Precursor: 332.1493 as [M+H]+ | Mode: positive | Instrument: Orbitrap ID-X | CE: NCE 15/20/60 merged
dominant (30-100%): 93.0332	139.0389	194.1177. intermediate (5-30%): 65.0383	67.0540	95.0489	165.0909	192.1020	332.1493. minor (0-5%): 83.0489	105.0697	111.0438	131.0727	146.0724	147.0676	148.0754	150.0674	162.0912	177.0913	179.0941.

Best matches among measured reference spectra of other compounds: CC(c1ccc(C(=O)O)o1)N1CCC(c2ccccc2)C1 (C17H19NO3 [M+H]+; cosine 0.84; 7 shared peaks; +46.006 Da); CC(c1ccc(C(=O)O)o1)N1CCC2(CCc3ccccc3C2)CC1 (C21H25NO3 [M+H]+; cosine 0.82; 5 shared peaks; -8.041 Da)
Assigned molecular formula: C18H21NO5
MS2 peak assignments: 194.1177 C11H16NO2+, 139.0389 C7H7O3+, 93.0332 C6H5O+
Connectivity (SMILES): COc1cc2c(cc1OC)CN(C(C)c1ccc(C(=O)O)o1)CC2
